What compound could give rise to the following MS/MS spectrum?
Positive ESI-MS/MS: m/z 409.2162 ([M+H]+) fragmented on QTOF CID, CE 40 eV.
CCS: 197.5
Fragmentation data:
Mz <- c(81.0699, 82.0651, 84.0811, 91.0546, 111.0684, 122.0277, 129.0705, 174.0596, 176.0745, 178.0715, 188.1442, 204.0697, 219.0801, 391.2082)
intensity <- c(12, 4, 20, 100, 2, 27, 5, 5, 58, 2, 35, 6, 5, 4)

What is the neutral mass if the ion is [M+H]+? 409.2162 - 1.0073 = 408.2089 Da.
Of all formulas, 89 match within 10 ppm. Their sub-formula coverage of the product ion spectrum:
C19H26F2N6O2 +1.0 ppm, 99%
C21H32N2O4S +1.6 ppm, 99%
C19H29FN6OS -4.5 ppm, 100%
Although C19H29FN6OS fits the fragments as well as C21H32N2O4S does, the formula is C21H32N2O4S (+1.6 ppm, RDBE 7).
Which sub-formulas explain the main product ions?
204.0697 C8H14NO3S+, loss of C13H19NO
188.1442 C13H18N+, loss of C8H15NO4S
176.0745 C7H14NO2S+, loss of C14H19NO2
122.0277 C3H8NO2S+, loss of C18H25NO2
91.0546 C7H7+, loss of C14H26N2O4S; benzyl/tropylium
84.0811 C5H10N+, loss of C16H23NO4S; tetrahydropyridinium (piperidine type)
81.0699 C6H9+, loss of C15H24N2O4S
Substructure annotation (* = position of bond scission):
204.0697 *C(=O)C1CCN(S(=O)(=O)CC)CC1
188.1442 *N(Cc1ccccc1)CC1(*)CCCC1
176.0745 *C1CCN(S(=O)(=O)CC)CC1
91.0546 *Cc1ccccc1
Match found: C21H32N2O4S / CCS(=O)(=O)N1CCC(C(=O)N(Cc2ccccc2)CC2(O)CCCC2)CC1
